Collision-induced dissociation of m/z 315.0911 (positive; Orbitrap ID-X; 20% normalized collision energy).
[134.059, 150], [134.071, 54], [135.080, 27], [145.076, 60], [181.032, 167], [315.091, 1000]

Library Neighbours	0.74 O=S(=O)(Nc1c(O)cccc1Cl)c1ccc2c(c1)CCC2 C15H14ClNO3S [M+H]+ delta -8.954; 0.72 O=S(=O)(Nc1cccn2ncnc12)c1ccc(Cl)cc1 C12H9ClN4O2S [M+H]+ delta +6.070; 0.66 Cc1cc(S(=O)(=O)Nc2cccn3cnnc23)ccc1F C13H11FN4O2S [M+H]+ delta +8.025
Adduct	[M+H]+
Neutral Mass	314.0837
Formula	C15H14N4O2S
Fragments	181.032 C9H9O2S+, 134.059 C6H6N4+
Smiles	O=S(=O)(Nc1cccn2cnnc12)c1ccc2c(c1)CCC2
Name	N-{[1,2,4]TRIAZOLO[4,3-A]PYRIDIN-8-YL}-2,3-DIHYDRO-1H-INDENE-5-SULFONAMIDE
